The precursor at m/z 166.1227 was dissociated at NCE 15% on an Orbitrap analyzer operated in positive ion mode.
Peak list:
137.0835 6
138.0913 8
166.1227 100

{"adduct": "[M]+", "formula": "C10H16NO+", "fragments": "138.0913 C8H12NO+; 137.0835 C8H11NO+", "class": "Benzenoids > Benzene and substituted derivatives > Aniline and substituted anilines", "name": "edrophonium", "smiles": "CC[N+](C)(C)c1cccc(O)c1"}
